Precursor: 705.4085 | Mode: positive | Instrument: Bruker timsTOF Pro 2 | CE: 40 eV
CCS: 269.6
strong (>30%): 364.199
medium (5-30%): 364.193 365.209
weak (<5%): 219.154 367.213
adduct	[2M+Na]+
neutral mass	341.2103
formula	C20H27N3O2
precursor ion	C40H54N6NaO4+
